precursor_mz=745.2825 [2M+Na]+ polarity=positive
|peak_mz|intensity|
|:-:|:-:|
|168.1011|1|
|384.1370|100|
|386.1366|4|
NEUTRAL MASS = 361.1460
FORMULA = C18H23N3O3S
PRECURSOR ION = C36H46N6NaO6S2+
RDBE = 9
SMILES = O=C(Nc1ncc(Cc2ccccc2)s1)N1CCCC(OCCO)C1
INSTRUMENT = Bruker timsTOF Pro 2
COLLISION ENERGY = 20 eV
CCS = 250.1
